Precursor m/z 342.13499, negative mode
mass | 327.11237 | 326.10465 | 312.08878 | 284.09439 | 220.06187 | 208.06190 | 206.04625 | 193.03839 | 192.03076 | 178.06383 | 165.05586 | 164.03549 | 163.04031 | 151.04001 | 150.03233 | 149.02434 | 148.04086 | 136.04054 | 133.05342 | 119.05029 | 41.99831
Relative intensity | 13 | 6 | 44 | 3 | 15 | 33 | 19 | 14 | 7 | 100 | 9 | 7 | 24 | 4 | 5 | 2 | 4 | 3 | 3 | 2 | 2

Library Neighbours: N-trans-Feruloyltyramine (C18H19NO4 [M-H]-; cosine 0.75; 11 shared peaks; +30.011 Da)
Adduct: [M-H]-
Candidate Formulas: C10H23FN5O5P (+0.5 ppm), C19H21NO5 (+0.9 ppm), C20H25NS2 (-1.7 ppm), C9H19F2N7O5 (+2.0 ppm); 25 CHNOPSFCl formulas within 5 ppm
Formula: C19H21NO5
Name: N-Trans-Sinapoyltyramine
Smiles: COc1cc(C=CC(=O)NCCc2ccc(O)cc2)cc(OC)c1O
Reported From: Raphanus sativus, Lindera glauca
Instrument: Orbitrap ID-X
Collision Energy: NCE 45%
